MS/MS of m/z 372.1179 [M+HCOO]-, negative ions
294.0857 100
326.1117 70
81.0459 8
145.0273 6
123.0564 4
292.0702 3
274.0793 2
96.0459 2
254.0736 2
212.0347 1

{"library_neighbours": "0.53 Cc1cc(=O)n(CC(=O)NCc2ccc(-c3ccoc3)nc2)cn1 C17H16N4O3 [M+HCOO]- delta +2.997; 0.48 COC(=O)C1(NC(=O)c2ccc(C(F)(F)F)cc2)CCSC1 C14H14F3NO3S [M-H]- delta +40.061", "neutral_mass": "327.1195", "formula": "C15H16F3N3O2", "precursor_ion": "C16H17F3N3O4-", "smiles": "N(C(=O)c1cnn(C)c1)C(COC)c1cccc(C(F)(F)F)c1", "instrument": "Bruker timsTOF Pro 2", "collision_energy": "20/40/60 eV combined", "ccs": "185.5"}
